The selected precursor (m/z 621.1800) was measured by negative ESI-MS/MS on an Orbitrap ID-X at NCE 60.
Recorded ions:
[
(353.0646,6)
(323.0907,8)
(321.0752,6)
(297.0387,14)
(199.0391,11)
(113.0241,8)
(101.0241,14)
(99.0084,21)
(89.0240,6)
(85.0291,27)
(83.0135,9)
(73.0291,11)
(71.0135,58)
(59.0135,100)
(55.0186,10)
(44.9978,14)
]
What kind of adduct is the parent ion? [M+HCOO]-. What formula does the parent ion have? C29H33O15-. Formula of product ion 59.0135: C2H3O2-. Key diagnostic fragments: 59.0135 = acetate or sugar cross-ring ion. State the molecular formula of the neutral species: C28H32O13. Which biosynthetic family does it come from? Shikimates and Phenylpropanoids > Lignans. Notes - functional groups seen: lactone; alcohol; methoxy; glycoside; benzene ring. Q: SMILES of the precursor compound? COc1cc(C2c3cc4c(cc3C(OC3OC(CO)C(O)C(O)C3O)C3COC(=O)C23)OCO4)cc(OC)c1OC. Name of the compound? Podophyllotoxin 4-O-glucoside.
